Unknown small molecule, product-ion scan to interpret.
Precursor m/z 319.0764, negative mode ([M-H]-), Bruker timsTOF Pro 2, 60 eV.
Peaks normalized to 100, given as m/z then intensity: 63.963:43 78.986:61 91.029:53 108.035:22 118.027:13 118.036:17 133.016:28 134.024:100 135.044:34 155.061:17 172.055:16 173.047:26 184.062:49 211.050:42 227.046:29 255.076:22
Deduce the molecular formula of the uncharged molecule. C15H16N2O4S. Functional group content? aniline nitrogen, benzene ring, pyridine. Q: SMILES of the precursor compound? CS(=O)(=O)c1ccc(NCc2ccc3c(c2)OCCO3)cn1.
